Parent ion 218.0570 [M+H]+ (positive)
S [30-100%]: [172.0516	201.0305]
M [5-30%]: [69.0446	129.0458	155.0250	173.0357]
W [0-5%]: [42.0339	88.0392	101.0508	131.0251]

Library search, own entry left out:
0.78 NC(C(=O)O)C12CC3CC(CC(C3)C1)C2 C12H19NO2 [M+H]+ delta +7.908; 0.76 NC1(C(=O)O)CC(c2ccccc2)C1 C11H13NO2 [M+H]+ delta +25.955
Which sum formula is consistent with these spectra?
C7H8FN3O4
Name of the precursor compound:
(S)-(-)-5-fluorowillardiine
Top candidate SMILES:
NC(Cn1cc(F)c(=O)[nH]c1=O)C(=O)O
Instrument:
Orbitrap ID-X
Energy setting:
NCE 30%
